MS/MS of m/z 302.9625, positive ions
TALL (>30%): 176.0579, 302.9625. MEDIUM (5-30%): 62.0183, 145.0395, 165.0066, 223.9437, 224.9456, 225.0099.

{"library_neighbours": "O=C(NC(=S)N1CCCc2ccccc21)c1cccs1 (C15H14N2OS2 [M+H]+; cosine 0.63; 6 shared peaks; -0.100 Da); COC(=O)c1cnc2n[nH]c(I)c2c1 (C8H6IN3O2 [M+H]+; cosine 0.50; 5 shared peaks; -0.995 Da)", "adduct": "[M+H]+", "formula": "C9H7IN2O2", "rdbe": "7", "smiles": "COC(=O)c1cccc2n[nH]c(I)c12", "instrument": "Orbitrap ID-X", "collision_energy": "20% (normalized)"}
